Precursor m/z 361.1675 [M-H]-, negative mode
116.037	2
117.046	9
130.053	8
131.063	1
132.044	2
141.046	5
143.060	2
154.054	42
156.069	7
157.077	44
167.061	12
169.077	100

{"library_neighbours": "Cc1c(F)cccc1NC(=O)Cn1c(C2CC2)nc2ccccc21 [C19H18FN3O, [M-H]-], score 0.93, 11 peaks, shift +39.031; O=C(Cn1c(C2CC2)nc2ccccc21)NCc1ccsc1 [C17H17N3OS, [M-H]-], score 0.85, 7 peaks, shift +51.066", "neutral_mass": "362.1743", "formula": "C21H22N4O2", "fragments": "169.077 C11H9N2-; 157.077 C10H9N2-; 154.054 C10H6N2-", "smiles": "CNC(=O)c1cccc(NC(=O)Cn2c(C3CC3)nc3ccccc32)c1C", "instrument": "Bruker timsTOF Pro 2", "collision_energy": "60 eV", "ccs": "195.8"}
